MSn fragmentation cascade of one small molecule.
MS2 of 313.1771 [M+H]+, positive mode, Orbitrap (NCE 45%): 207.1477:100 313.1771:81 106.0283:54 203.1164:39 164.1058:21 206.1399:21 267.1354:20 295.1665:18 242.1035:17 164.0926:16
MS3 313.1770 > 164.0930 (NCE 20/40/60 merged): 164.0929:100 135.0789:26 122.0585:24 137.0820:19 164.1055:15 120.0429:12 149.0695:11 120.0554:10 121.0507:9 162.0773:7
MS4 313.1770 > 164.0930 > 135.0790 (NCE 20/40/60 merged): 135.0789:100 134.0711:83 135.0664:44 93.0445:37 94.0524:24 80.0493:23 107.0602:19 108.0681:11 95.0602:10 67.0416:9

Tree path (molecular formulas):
C16H21N6O+ -(C9H11NO)-> C7H10N5+ -(HN2)-> C7H9N3+
Question: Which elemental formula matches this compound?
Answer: C16H20N6O
Question: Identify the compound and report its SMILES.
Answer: CN(C)c1nc(N2CCCC2)ncc1NC(=O)c1cccnc1
